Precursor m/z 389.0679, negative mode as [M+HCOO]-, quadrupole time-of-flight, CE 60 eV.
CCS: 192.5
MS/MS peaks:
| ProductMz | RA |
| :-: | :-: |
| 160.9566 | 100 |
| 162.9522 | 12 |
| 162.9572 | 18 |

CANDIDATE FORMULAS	C15H18Cl2N2O3 (+0.7 ppm), C19H14F2O2S (+4.2 ppm), C10H18Cl2F4N2O2 (+4.5 ppm), C13H19F3O3S2 (-8.9 ppm), C9H16F4O9 (-9.7 ppm); 118 CHNOPSFCl formulas within 10 ppm
FORMULA	C15H18Cl2N2O3
FRAGMENTS	160.9566 C6H3Cl2O-
GROUPS	amide, lactam, benzene ring, aryl chloride
SMILES	CN1CC(NC(=O)CCOc2cc(Cl)cc(Cl)c2)CCC1=O
